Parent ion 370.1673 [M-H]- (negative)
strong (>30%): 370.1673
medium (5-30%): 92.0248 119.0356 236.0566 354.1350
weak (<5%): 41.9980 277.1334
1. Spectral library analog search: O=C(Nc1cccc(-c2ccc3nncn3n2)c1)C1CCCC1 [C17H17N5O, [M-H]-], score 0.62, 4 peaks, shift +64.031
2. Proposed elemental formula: C22H21N5O
3. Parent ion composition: C22H20N5O-
4. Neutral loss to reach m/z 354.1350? CH4
5. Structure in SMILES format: CC(C)(C)c1ccc(C(=O)Nc2cccc(-c3ccc4nncn4n3)c2)cc1
6. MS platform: Orbitrap ID-X
7. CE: NCE 20/60 merged
